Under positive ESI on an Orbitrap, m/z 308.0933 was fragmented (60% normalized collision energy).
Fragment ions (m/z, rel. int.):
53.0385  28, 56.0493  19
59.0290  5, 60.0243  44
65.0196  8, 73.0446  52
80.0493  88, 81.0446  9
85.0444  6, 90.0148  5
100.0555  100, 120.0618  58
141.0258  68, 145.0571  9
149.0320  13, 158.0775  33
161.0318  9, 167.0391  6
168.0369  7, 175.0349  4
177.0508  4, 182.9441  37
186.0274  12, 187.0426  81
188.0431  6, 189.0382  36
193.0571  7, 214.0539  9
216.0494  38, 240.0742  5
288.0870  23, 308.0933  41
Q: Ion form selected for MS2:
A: [M+H]+
Q: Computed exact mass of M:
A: 307.0856
Q: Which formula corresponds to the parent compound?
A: C11H10F5N5
Q: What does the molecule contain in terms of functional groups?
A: piperidine, trifluoromethyl
Q: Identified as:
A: 4,4-difluoro-1-[3-(trifluoromethyl)-[1,2,4]triazolo[4,3-b]pyridazin-6-yl]piperidine
Q: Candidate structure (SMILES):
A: FC1(F)CCN(c2ccc3nnc(C(F)(F)F)n3n2)CC1
